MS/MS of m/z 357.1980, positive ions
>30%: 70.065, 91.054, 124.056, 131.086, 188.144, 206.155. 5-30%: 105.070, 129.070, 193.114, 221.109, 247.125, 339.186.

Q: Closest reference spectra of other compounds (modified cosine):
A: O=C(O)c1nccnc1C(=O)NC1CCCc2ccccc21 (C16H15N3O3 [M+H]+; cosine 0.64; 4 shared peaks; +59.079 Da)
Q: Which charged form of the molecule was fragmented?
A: [M+H]+
Q: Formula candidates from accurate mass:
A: C16H28F4N2S (-0.6 ppm), C13H27ClF2N6O (+1.2 ppm), C21H25FN2O2 (+2.0 ppm), C10H25FN8O5 (-6.9 ppm), C12H29ClN6O4 (-8.9 ppm); 50 CHNOPSFCl formulas within 10 ppm
Q: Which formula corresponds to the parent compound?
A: C21H25FN2O2
Q: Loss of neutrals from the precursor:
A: H2O (water) to 339.186
Q: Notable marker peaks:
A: 91.054 = benzyl/tropylium; 70.065 = pyrrolinium (proline/pyrrolidine immonium)
Q: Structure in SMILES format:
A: CN(CC(O)CCc1ccccc1)C1CCN(c2ccccc2F)C1=O
Q: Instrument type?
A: Bruker timsTOF Pro 2
Q: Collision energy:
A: 40 eV
Q: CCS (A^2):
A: 185.8
